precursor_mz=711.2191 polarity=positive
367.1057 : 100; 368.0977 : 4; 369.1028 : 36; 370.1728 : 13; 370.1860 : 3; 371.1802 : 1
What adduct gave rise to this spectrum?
[2M+Na]+
Theoretical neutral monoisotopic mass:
344.1152
Formula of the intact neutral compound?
C16H17ClN6O
Instrument:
Bruker timsTOF Pro 2
Energy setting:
stepped 20/40/60 eV
Collision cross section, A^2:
263.1
